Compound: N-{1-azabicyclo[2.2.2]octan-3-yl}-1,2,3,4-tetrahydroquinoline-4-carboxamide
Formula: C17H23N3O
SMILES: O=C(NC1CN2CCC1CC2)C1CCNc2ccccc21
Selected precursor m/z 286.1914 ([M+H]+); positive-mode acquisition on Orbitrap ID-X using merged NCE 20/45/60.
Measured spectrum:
m/z (Th)	INTENSITY
55.0540	4
56.0493	5
68.0492	3
81.0696	9
82.0648	12
96.0553	4
110.0961	36
117.0569	6
127.1227	3
128.1067	13
132.0804	78
286.1913	100
